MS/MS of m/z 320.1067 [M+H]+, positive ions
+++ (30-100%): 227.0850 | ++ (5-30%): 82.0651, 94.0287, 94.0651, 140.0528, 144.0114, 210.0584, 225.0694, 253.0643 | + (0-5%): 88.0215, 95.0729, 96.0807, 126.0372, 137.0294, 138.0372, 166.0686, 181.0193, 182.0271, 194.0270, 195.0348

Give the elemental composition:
C15H17N3O3S
Annotated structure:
Cc1nc(C2CCN(C(=O)c3ccc[nH]3)CC2)sc1C(=O)O
Which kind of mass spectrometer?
Orbitrap ID-X, MSn scans merged into one pseudo-MS2
Collision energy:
NCE 20/30/40/60 merged
